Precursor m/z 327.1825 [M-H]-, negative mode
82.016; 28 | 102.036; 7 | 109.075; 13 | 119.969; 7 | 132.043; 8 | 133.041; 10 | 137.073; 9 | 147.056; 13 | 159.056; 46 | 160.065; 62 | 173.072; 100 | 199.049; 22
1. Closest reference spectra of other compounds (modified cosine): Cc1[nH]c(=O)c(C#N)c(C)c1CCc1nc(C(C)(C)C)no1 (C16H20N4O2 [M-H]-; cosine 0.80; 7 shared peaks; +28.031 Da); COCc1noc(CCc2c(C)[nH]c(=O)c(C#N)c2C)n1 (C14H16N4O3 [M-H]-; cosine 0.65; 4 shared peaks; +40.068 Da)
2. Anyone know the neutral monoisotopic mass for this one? 328.1899
3. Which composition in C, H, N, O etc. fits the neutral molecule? C18H24N4O2
4. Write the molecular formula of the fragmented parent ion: C18H23N4O2-
5. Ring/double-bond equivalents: 9
6. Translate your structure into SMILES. CCC(C)(CC)c1noc(CCc2c(C)[nH]c(=O)c(C#N)c2C)n1
7. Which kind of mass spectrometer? Bruker timsTOF Pro 2
8. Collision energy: 60 eV
9. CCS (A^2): 202.2
